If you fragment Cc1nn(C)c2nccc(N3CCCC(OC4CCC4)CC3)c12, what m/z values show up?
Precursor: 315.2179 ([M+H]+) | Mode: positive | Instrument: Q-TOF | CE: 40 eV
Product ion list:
147.0796;102
161.0955;69
175.0988;135 (C9H11N4+)
189.1144;233 (C10H13N4+)
190.1209;118
201.1141;152 (C11H13N4+)
203.1296;192 (C11H15N4+)
215.1296;73 (C12H15N4+)
229.1451;80 (C13H17N4+)
243.1610;884 (C14H19N4+)
261.1713;32 (C14H21N4O+)
287.1873;759 (C16H23N4O+)
315.2184;1000 (C18H27N4O+)
